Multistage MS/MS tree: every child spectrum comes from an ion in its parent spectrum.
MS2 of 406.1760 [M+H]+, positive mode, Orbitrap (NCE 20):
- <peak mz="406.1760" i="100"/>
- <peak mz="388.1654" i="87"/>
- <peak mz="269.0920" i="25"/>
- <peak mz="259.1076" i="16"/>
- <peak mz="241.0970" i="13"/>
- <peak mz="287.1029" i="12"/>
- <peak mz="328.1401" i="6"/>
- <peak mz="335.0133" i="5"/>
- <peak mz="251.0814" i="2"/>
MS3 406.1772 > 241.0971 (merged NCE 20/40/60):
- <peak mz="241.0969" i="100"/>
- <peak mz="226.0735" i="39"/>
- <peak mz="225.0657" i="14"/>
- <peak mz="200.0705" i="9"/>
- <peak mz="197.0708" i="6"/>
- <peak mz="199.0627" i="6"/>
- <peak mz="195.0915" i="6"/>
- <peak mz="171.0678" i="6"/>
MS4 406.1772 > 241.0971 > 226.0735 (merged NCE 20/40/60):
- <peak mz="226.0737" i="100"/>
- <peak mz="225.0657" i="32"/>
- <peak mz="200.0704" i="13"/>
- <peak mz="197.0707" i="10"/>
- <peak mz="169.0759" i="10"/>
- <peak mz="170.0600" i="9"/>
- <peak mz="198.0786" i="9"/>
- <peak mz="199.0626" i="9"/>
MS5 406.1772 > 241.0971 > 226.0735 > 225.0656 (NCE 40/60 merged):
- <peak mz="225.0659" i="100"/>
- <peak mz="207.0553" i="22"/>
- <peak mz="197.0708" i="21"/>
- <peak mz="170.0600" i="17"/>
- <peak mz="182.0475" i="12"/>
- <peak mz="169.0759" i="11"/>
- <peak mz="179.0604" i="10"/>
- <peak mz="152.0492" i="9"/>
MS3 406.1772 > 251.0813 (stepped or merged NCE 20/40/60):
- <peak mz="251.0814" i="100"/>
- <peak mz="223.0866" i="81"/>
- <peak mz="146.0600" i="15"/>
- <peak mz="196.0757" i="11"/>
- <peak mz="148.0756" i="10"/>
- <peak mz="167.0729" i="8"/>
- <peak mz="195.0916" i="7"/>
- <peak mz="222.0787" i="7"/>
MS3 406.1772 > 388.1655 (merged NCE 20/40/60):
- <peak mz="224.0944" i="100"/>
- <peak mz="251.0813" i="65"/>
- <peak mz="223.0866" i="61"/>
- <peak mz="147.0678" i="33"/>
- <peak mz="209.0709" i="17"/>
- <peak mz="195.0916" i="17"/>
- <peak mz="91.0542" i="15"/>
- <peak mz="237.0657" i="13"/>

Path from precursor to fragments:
C23H24N3O4+ -(C9H11NO2)-> C14H13N2O2+ -(CH3)-> C13H10N2O2+ -(H)-> C13H9N2O2+
C23H24N3O4+ -(C8H13NO2)-> C15H11N2O2+
C23H24N3O4+ -(H2O)-> C23H22N3O3+
FORMULA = C23H23N3O4
SMILES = c1(OC)ccc(C)cc1NC(=O)c1ccc(C(=O)Nc2cc(C)ccc2OC)cn1
